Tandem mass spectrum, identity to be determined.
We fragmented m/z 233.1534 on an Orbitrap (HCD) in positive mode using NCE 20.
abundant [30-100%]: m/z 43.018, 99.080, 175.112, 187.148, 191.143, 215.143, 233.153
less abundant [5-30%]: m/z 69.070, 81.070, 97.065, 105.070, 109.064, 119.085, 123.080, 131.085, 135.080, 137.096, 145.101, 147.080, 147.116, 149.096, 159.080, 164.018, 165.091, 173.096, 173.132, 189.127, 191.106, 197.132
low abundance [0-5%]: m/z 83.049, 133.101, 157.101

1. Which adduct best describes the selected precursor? [M+H-H2O]+
2. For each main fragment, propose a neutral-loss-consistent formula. 215.143 C15H19O+, 175.112 C12H15O+, 99.080 C6H11O+
3. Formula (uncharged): C15H22O3
4. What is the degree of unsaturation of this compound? 5
5. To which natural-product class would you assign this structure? Terpenoids; Sesquiterpenoids; Guaiane sesquiterpenoids
6. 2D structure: CC1=CC(=O)C(=C(C)C)CC2(O)C1CCC2(C)O
7. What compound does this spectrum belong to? Procurcumadiol
8. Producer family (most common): Zingiberaceae
